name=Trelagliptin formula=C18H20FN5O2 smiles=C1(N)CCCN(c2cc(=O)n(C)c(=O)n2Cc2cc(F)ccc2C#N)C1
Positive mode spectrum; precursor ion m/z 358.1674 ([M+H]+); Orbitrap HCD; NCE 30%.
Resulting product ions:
84.0807:33% (C5H10N+)
134.0401:17% (C8H5FN+)
151.0866:13%
152.0506:17%
207.1004:32% (C10H13N3O2+)
284.1197:25% (C16H15FN3O+)
341.1407:100% (C18H18FN4O2+)
358.1670:32% (C18H21FN5O2+)
